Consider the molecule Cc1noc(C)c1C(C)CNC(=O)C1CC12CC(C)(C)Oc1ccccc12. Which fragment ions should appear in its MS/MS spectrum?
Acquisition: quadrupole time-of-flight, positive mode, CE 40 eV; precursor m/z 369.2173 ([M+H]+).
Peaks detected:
95.073 74 C6H9N+
96.081 301 C6H10N+
103.055 73 C8H7+
107.050 82 C7H7O+
131.050 999 C9H7O+
138.092 685 C8H12NO+
145.065 146 C10H9O+
155.118 247 C8H15N2O+
159.044 359 C10H7O2+
159.081 99 C11H11O+
173.060 160 C11H9O2+
173.097 140 C12H13O+
179.086 161 C14H11+
187.112 203 C13H15O+
197.097 133 C14H13O+
215.107 111 C14H15O2+
CCS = 178.9
